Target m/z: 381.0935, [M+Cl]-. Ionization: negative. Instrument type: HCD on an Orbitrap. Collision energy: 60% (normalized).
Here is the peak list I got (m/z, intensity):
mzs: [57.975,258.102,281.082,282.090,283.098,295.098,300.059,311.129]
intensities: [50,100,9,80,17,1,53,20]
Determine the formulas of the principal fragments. 258.102 C17H12N3-; 57.975 CNS-. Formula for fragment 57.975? CNS-. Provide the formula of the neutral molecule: C20H18N4S. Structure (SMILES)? CCNC(=S)Nc1ccc(-c2nccc3c2[nH]c2ccccc23)cc1. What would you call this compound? N-[4-(9H-beta-carbolin-1-yl)phenyl]-N'-ethylthiourea.
